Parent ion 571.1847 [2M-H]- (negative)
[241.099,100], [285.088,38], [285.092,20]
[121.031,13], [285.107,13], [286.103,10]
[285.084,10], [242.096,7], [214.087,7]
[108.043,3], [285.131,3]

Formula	C15H14N2O4
Groups	carboxylic acid; amide; benzene ring
Smiles	O=C(O)C1(C(=O)NCc2coc(-c3ccccc3)n2)CC1
Name	1-{[(2-phenyl-1,3-oxazol-4-yl)methyl]carbamoyl}cyclopropane-1-carboxylic acid
Instrument	Bruker timsTOF Pro 2
Collision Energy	40 eV
Ccs	241.8
